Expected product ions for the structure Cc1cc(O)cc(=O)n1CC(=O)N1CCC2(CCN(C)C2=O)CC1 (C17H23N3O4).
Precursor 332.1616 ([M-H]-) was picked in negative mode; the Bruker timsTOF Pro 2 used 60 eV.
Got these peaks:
96.0452	174
109.0296	143
136.0409	999
164.0367	239
